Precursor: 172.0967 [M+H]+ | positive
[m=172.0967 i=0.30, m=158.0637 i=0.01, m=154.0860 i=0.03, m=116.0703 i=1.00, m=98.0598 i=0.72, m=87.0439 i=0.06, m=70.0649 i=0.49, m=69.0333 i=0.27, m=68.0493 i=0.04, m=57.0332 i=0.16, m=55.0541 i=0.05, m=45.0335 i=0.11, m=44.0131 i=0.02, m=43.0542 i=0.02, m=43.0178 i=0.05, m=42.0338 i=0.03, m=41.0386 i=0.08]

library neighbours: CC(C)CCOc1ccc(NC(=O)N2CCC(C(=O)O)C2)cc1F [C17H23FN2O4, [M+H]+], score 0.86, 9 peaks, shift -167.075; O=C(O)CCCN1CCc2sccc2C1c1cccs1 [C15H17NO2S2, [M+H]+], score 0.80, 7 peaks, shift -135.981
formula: C8H13NO3
name: 1-propanoylpyrrolidine-3-carboxylic acid
smiles: CCC(=O)N1CCC(C(=O)O)C1
instrument: Orbitrap ID-X, MSn scans merged into one pseudo-MS2
collision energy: stepped or merged NCE 20/30/40/60
